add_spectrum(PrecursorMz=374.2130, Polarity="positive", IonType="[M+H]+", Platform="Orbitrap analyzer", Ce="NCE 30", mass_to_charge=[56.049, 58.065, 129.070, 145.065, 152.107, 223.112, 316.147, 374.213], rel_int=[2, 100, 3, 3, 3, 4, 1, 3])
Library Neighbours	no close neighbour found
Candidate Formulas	C19H29F2NO4 (-2.0 ppm), C12H29F2N7O2S (-3.8 ppm), C25H27NO2 (+4.1 ppm); 23 CHNOPSFCl formulas within 5 ppm
Formula	C25H27NO2
Fragments	223.112 C16H15O+; 152.107 C9H14NO+; 129.070 C10H9+; 58.065 C3H8N+
Class	Stilbenes
Np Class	Shikimates and Phenylpropanoids > Flavonoids > Chalcones
Smiles	CCC(=C(c1ccc(O)cc1)c1ccc(OCCNC)cc1)c1ccccc1
Name	Endoxifen
